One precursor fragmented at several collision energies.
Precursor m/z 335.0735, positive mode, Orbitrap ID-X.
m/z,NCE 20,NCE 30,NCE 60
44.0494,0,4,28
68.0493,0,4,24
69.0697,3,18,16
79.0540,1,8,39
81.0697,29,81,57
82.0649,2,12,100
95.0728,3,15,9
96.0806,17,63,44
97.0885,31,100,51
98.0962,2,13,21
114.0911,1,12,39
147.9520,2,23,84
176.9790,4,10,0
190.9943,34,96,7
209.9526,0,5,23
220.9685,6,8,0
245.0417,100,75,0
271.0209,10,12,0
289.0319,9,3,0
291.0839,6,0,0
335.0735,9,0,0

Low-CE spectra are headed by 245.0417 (C9H13N2O2S2+); high-CE spectra are headed by 82.0649 (C5H8N+).
{"adduct": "[M+H]+", "formula": "C12H18N2O5S2", "smiles": "CCOCC1CCCN(S(=O)(=O)c2csnc2C(=O)O)C1", "name": "4-{[3-(ethoxymethyl)piperidin-1-yl]sulfonyl}-1,2-thiazole-3-carboxylic acid"}
